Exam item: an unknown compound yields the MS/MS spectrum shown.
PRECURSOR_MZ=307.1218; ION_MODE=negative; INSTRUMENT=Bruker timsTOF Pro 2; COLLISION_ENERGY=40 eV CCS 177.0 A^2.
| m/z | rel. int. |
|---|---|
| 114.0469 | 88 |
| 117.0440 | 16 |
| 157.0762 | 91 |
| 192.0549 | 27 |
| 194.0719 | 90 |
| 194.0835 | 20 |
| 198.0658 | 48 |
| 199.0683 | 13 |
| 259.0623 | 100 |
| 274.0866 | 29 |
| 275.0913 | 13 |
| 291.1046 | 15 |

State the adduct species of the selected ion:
[M-H]-
neutral_monoisotopic_mass:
308.1273
What's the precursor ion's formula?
C17H15N4O2-
Formula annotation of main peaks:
291.1046 C17H13N3O2-; 274.0866 C16H10N4O-; 259.0623 C15H7N4O-; 198.0658 C11H8N3O-; 157.0762 C10H9N2-
State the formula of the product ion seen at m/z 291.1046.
C17H13N3O2-
m/z 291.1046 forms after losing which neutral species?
H2N
Formula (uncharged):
C17H16N4O2
Unsaturation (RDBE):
12
What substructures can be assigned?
amide; methoxy; benzene ring; pyridine; pyrazole
SMILES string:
COc1ccccc1-c1nn(C)cc1C(=O)Nc1ccncc1
